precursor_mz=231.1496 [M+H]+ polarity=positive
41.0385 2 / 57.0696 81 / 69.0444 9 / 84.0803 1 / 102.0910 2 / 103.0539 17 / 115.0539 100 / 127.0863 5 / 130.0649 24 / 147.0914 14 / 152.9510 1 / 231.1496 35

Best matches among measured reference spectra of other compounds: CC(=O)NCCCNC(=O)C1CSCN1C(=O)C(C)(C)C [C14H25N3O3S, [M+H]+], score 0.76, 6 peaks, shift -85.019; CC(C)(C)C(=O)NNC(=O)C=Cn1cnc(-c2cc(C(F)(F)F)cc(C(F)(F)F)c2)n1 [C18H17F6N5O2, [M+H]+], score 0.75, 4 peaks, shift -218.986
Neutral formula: C14H18N2O
Fingerprint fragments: 57.0696 = butyl cation
Structural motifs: amide, benzene ring
Assigned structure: CC(C)(C)C(=O)N1N=CCC1c1ccccc1
Instrument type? Orbitrap ID-X
Collision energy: NCE 30%
